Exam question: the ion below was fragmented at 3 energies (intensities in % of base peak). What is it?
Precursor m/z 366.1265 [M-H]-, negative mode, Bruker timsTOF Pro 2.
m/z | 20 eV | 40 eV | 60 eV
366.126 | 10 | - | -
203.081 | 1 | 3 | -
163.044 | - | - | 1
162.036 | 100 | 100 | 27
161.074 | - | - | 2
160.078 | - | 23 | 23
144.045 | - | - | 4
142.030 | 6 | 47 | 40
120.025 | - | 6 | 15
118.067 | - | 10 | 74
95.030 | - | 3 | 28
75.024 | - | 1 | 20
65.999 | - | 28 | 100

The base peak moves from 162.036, C9H5FNO-, at the lowest energy to 65.999, C3NO-, at the highest.
fragments: 162.036 C9H5FNO-, 142.030 C9H4NO-, 118.067 C8H8N-, 95.030 C6H4F-, 75.024 C6H3-, 65.999 C3NO-
formula: C20H18FN3O3
name: N-[1-(3-acetamidophenyl)ethyl]-5-(2-fluorophenyl)-1,2-oxazole-3-carboxamide
smiles: CC(=O)Nc1cccc(C(C)NC(=O)c2cc(-c3ccccc3F)on2)c1
